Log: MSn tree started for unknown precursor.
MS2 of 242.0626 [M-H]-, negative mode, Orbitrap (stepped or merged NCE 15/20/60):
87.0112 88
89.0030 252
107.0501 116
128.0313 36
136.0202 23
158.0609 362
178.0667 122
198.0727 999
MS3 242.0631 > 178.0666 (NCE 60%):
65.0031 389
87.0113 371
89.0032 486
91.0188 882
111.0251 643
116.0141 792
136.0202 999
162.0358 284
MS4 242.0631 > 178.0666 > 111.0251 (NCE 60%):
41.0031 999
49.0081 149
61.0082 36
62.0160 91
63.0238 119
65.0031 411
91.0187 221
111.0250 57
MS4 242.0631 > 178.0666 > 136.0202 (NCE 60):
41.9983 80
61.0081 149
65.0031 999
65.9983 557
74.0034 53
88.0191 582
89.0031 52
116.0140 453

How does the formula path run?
C11H10F2NO3- -(CHFO2)-> C10H9FNO- -(C4H5N)-> C6H4FO-
C11H10F2NO3- -(CHFO2)-> C10H9FNO- -(C3H6)-> C7H3FNO-
Q: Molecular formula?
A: C11H11F2NO3
Q: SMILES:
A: CC(C)C(=O)Nc1cc(C(=O)O)c(F)cc1F
Q: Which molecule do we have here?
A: 2,4-difluoro-5-(2-methylpropanamido)benzoic acid
